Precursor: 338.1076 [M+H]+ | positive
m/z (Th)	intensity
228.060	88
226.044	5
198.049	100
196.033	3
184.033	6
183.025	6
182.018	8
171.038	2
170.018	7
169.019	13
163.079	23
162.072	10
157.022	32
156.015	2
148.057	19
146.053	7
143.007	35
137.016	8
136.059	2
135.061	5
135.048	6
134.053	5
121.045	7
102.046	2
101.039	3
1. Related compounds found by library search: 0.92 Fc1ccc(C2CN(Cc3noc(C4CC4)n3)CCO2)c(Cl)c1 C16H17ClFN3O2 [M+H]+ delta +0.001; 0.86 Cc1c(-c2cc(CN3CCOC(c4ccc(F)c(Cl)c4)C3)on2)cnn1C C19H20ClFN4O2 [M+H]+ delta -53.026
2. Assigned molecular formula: C16H17ClFN3O2
3. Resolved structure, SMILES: Fc1ccc(C2CN(Cc3noc(C4CC4)n3)CCO2)cc1Cl
4. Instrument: Bruker timsTOF Pro 2
5. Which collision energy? 40 eV
6. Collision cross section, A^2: 183.4
